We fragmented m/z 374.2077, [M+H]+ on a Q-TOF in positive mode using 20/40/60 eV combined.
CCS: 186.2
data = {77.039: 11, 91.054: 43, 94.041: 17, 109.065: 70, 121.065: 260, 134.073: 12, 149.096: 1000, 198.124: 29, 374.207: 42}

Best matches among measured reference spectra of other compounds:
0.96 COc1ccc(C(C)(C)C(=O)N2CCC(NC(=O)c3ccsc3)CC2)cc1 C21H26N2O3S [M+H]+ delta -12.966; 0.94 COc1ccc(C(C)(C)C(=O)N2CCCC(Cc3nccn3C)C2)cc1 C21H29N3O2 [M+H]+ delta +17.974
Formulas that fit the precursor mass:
C20H27N3O4 (+0.7 ppm), C10H25F2N9O4 (+1.8 ppm), C13H24FN9O3 (+4.8 ppm), C20H30ClF2NO (+5.4 ppm); 52 CHNOPSFCl formulas within 10 ppm
Identify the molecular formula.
C20H27N3O4
Peak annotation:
149.096 C10H13O+, 109.065 C7H9O+, 91.054 C7H7+
Assigned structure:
COc1ccc(C(C)(C)C(=O)N2CCOC(c3noc(C(C)C)n3)C2)cc1
